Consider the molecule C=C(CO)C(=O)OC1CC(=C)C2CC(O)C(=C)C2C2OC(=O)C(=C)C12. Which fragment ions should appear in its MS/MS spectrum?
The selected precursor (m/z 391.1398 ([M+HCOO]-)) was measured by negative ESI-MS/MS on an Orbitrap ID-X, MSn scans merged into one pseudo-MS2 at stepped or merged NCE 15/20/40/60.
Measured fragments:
101.0241:11[C4H5O3-] 44.9978:100[CHO2-]
